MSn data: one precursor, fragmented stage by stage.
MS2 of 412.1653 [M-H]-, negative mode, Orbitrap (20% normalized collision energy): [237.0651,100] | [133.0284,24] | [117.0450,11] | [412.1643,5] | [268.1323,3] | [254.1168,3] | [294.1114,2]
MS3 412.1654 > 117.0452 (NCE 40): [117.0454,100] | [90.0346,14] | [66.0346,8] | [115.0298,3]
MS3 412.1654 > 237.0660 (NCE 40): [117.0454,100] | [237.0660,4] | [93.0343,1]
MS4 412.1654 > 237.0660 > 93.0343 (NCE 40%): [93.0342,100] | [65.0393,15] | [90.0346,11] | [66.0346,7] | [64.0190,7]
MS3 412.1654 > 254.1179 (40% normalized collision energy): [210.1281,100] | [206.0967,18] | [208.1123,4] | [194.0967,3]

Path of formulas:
C25H22N3O3- -(C18H17NO3)-> C7H5N2-
C25H22N3O3- -(C11H13NO)-> C14H9N2O2- -(C8H4N2O)-> C6H5O-
C25H22N3O3- -(C9H6N2O)-> C16H16NO2-
formula: C25H23N3O3
smiles: CCc1cccc(C)c1NC(=O)COc1ccccc1C(=O)Nc1ccc(C#N)cc1
